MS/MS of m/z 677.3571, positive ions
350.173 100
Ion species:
[2M+Na]+
How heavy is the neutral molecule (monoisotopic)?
327.1834
From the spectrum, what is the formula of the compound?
C20H25NO3
Assign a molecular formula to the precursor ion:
C40H50N2NaO6+
Exercise: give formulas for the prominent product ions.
350.173 C20H25NNaO3+
Calc. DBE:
9
2D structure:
Cc1ccc(CC(CO)CNC(=O)COc2cccc(C)c2)cc1
Instrument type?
Bruker timsTOF Pro 2
CE:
60 eV
CCS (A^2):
267.5
